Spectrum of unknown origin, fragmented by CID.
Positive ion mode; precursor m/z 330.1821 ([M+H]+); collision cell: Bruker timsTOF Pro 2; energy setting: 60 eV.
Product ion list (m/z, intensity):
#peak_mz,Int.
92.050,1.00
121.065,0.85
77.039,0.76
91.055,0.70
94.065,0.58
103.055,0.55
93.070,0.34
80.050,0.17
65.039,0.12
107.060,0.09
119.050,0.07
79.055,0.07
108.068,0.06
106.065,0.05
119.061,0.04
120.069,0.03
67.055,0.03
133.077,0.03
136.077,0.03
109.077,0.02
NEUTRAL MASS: 329.1739
PRECURSOR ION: C18H24N3O3+
FRAGMENTS: 121.065 C8H9O+, 94.065 C6H8N+, 92.050 C6H6N+, 91.055 C7H7+, 77.039 C6H5+
FORMULA: C18H23N3O3
RDBE: 9
GROUPS: methoxy, urea, pyridine, furan
SMILES: COCCN(Cc1cccnc1)C(=O)NC1CCCc2occc21
NAME: 1-(2-methoxyethyl)-1-[(pyridin-3-yl)methyl]-3-(4,5,6,7-tetrahydro-1-benzofuran-4-yl)urea
